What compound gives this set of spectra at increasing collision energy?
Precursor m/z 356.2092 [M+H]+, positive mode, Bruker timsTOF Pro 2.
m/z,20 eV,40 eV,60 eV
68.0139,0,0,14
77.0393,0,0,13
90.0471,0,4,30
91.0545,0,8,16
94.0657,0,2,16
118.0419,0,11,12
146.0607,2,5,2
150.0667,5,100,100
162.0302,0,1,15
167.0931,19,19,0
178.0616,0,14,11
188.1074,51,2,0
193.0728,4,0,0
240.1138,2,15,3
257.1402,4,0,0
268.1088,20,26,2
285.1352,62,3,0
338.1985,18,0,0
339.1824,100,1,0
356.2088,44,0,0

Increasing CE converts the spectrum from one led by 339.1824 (C19H23N4O2+) to one led by 150.0667 (C7H8N3O+).
{"fragments": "339.1824 C19H23N4O2+; 338.1985 C19H24N5O+; 285.1352 C15H17N4O2+; 268.1088 C15H14N3O2+; 240.1138 C14H14N3O+; 188.1074 C12H14NO+; 178.0616 C8H8N3O2+; 167.0931 C7H11N4O+", "formula": "C19H25N5O2", "smiles": "C=CCN(C)Cc1ccc(C(=O)Nc2c(C(C)C)n[nH]c2C(N)=O)cc1"}
